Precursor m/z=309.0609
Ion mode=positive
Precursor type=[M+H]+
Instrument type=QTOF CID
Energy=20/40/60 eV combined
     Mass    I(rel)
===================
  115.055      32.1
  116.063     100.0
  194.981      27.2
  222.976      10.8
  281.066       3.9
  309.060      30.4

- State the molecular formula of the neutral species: C14H17BrN2O
- Loss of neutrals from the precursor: CO (carbon monoxide) to 281.066
- Predicted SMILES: NC1CCN(C(=O)C2(c3ccc(Br)cc3)CC2)C1
